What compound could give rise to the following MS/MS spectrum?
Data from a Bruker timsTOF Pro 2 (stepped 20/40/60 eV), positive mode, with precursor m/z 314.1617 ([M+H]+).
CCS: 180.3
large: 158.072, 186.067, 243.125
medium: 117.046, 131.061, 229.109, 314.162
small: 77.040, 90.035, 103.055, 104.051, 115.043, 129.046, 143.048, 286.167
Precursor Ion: C16H20N5O2+
Formula: C16H19N5O2
Rdbe: 10
Smiles: CC1C(=O)N(C)CCN1C(=O)c1ccc(-c2ncn(C)n2)cc1
